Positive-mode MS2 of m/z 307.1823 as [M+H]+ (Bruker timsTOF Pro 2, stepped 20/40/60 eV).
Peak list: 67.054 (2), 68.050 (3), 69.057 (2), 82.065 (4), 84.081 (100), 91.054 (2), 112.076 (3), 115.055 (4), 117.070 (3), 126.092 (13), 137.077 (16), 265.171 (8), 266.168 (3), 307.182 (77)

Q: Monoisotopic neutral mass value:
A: 306.1744
Q: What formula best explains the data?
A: C17H23FN2O2
Q: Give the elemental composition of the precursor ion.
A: C17H24FN2O2+
Q: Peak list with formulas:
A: 265.171 C15H22FN2O+, 137.077 C9H10F+, 126.092 C7H12NO+, 115.055 C9H7+, 84.081 C5H10N+, 82.065 C5H8N+
Q: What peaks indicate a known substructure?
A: 91.054 = benzyl/tropylium
Q: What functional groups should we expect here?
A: amide, benzene ring, pyrrolidine, aryl fluoride
Q: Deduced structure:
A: CC(=O)N1CCC(C)(C(=O)NCCc2ccc(F)cc2C)C1
